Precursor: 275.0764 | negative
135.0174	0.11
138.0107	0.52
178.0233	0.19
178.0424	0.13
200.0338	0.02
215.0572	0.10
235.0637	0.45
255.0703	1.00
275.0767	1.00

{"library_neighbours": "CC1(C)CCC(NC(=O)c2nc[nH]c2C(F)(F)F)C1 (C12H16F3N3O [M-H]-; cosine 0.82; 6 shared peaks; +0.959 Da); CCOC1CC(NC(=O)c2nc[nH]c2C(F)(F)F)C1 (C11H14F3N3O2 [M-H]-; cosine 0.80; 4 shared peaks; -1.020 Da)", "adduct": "[M-H]-", "formula": "C10H11F3N4O2", "smiles": "CN1CC(NC(=O)c2nc[nH]c2C(F)(F)F)CC1=O", "instrument": "Bruker timsTOF Pro 2", "collision_energy": "20 eV", "ccs": "159.0"}
